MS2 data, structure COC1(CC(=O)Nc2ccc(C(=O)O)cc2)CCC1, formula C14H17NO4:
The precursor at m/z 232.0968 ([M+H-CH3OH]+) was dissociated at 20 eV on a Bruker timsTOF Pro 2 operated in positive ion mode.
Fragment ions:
strong (>30%): 164.0352 [C8H6NO3+] 232.0976 [C13H14NO3+]
medium (5-30%): 69.0704 [C5H9+] 121.0295 [C7H5O2+] 136.0405 [C7H6NO2+] 190.0870 [C11H12NO2+] 214.0849
weak (<5%): 95.0498 [C6H7O+] 120.0455 [C7H6NO+]
